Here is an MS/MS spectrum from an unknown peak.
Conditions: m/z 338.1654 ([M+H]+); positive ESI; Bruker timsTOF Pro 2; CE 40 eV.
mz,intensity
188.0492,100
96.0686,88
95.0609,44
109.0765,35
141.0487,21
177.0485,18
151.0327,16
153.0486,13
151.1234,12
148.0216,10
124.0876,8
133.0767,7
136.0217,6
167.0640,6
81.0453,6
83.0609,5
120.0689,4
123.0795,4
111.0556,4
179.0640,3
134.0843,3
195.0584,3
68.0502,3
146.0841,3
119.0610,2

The [M+H]+ assignment implies a neutral mass of 338.1654 - 1.0073 = 337.1581 Da.
Only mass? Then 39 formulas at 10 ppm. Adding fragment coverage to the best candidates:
C12H24FN5O3S -0.8 ppm, 80%
C13H28N3O3PS -2.3 ppm, 84%
C15H23N5O2S +2.6 ppm, 92%
C10H21F2N9S -8.1 ppm, 85%
Chosen: C15H23N5O2S. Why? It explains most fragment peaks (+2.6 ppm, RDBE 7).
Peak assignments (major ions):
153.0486 C7H9N2S+, loss of C8H15N3O2
151.1234 C9H15N2+, loss of C6H9N3O2S
151.0327 C7H7N2S+, loss of C8H17N3O2
141.0487 C6H9N2S+, loss of C9H15N3O2
109.0765 C6H9N2+, loss of C9H15N3O2S
96.0686 C5H8N2+, loss of C10H16N3O2S
95.0609 C5H7N2+, loss of C10H17N3O2S
Matched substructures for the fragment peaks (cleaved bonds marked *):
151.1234 *c1cn(C)nc1C1CCCC1
109.0765 *CCc1cn(C)cn1
96.0686 *Cc1cn(C)cn1
95.0609 *Cc1cn(C)cn1
Everything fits Cn1cnc(CCNS(=O)(=O)c2cn(C)nc2C2CCCC2)c1, a C15H23N5O2S molecule.
